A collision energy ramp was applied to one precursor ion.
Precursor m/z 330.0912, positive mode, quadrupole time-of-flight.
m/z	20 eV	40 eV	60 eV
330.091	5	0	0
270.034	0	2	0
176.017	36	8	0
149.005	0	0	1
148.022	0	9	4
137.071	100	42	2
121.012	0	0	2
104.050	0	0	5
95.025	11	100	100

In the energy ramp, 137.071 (C7H9N2O+) starts as the base peak and 95.025 (C4H3N2O+) ends as it.
1. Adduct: [M+H]+
2. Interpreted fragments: 176.017 C9H6NOS+, 137.071 C7H9N2O+, 95.025 C4H3N2O+
3. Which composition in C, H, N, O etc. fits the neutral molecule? C16H15N3O3S
4. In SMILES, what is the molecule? CC(C)n1ccc(C(=O)Nc2ccc3sc(C(=O)O)cc3c2)n1
